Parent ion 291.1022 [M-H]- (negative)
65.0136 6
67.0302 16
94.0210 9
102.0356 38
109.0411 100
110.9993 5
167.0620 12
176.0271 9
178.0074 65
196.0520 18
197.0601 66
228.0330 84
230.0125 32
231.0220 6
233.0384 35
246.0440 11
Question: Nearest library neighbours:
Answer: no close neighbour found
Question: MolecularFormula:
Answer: C14H17ClN4O
Question: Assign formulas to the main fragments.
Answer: 233.0384 C11H8ClN3O-, 228.0330 C12H7ClN3-, 178.0074 C9H5ClNO-, 109.0411 C5H5N2O-, 102.0356 C7H4N-
Question: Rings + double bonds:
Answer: 8
Question: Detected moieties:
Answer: amide; tertiary amine; benzene ring; pyrazole; aryl chloride
Question: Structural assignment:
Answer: CN(C)CC(NC(=O)c1cc[nH]n1)c1ccc(Cl)cc1
Question: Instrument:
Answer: Bruker timsTOF Pro 2
Question: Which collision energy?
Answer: 40 eV
Question: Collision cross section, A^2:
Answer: 175.3
